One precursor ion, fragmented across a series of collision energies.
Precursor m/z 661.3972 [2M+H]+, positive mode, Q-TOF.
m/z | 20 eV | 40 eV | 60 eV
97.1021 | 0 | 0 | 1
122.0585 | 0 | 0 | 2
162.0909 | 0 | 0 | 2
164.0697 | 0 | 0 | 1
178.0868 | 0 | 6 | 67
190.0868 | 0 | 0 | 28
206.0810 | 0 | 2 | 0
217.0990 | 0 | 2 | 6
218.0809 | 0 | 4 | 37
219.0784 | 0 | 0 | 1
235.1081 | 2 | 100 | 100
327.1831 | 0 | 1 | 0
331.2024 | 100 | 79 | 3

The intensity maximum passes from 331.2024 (C19H27N2O3+) at low energy to 235.1081 (C12H15N2O3+) at high energy.
Exercise: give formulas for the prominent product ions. 331.2024 C19H27N2O3+, 235.1081 C12H15N2O3+, 218.0809 C12H12NO3+, 190.0868 C11H12NO2+, 178.0868 C10H12NO2+. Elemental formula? C19H26N2O3. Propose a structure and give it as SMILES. O=C(COc1cccc(N2CCCC2=O)c1)NC1CCCCCC1.
